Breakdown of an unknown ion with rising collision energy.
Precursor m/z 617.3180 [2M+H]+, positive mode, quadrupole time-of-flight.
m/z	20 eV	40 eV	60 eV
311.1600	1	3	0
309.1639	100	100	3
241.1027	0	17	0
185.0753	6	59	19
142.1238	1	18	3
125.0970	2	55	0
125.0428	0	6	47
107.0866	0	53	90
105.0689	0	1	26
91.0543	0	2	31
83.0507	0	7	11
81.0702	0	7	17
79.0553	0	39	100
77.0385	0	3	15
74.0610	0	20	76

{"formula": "C16H24N2O2S", "smiles": "CC(CNC(=O)NC1CCOC(C2CC2)C1)c1ccsc1"}
